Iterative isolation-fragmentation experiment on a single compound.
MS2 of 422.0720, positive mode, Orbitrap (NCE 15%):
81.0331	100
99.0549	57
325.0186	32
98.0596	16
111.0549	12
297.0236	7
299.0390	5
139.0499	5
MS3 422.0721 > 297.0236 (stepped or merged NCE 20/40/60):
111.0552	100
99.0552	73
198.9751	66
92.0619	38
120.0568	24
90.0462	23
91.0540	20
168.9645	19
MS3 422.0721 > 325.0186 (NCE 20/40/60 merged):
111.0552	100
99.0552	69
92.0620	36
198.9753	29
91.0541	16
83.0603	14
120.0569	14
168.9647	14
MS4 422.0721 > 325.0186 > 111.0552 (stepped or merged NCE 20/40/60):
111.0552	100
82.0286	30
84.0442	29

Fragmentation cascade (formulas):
C18H21BrN3O4+ -(C6H7NO2)-> C12H14BrN2O2+
C18H21BrN3O4+ -(C5H7NO)-> C13H14BrN2O3+ -(C8H7BrO2)-> C5H7N2O+
ADDUCT	[M+H]+
FORMULA	C18H20BrN3O4
SMILES	CC(CC(=O)NCc1ccco1)=NNC(=O)COc1ccc(C)cc1Br
